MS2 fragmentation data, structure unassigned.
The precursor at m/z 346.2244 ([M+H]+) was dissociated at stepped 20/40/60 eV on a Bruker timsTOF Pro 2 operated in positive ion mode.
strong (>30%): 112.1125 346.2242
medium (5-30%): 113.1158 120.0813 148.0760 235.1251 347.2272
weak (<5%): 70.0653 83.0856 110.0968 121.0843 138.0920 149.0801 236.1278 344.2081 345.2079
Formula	C18H27N5O2
Groups	amide; tertiary amine; aniline nitrogen; pyridine; piperazine; pyrrolidine
Smiles	CC1(C)CCN(CC(=O)N2CCN(c3ncccc3C(N)=O)CC2)C1
